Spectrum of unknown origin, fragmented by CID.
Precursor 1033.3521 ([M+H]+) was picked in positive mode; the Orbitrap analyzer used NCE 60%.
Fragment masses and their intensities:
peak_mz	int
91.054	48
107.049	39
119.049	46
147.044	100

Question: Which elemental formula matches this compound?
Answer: C49H60O24
Question: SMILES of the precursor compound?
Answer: CC(=O)OC1C(C)OC(OC2C(C)OC(OC3C(C)OC(c4c(O)cc(OC5OC(CO)C(O)C5O)c(C(=O)CCc5ccc(O)cc5)c4O)C(O)C3O)C(O)C2OC(=O)C=Cc2ccc(O)cc2)C(O)C1O
